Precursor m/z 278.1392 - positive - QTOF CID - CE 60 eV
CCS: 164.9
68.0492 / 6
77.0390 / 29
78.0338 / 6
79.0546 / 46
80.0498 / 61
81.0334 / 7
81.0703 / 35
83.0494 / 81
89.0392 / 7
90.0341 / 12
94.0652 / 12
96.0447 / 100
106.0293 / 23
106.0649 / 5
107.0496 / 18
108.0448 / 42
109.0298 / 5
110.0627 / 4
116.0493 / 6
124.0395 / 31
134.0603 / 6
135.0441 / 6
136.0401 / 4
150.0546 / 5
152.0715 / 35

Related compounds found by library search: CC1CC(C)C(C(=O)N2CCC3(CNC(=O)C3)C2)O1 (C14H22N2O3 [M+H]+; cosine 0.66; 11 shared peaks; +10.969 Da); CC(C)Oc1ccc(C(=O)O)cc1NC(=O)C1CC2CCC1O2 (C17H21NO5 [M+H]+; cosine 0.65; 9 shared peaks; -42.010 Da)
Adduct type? [M+H]+
What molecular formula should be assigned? C15H19NO4
Best-matching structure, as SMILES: O=C(CCC1CCOC1)Nc1cccc2c1OCCO2
